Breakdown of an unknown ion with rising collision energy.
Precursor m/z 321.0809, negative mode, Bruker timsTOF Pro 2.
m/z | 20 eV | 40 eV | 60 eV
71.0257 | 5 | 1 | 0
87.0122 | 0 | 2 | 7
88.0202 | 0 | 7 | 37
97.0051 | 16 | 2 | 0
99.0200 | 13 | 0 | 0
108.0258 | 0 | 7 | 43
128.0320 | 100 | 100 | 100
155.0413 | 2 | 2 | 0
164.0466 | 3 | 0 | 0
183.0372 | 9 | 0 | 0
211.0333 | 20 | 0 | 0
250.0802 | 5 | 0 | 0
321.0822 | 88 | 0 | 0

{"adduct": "[M-H]-", "fragments": "211.0333 C9H5F2N2O2-, 128.0320 C6H4F2N-, 108.0258 C6H3FN-, 99.0200 C3H3N2O2-", "formula": "C14H12F2N4O3", "smiles": "O=C(NCc1nc(C2CC2)no1)C(=O)Nc1cc(F)cc(F)c1"}
